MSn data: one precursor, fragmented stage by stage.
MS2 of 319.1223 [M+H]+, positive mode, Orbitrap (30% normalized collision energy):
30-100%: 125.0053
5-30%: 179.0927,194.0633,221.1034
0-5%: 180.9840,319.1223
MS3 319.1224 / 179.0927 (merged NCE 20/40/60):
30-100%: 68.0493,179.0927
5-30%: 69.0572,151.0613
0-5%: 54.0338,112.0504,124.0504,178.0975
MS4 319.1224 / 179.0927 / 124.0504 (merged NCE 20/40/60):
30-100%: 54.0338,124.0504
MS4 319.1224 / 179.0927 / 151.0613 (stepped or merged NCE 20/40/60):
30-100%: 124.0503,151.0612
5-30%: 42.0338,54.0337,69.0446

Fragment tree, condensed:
C15H19N4O2S+, minus C7H8OS gives C8H11N4O+, minus C3H5N gives C5H6N3O+
C15H19N4O2S+, minus C7H8OS gives C8H11N4O+, minus C2H4 gives C6H7N4O+
FORMULA: C15H18N4O2S
SMILES: C1CN(C(=O)c2cc(C)cs2)CC1n1cc(NC(C)=O)cn1
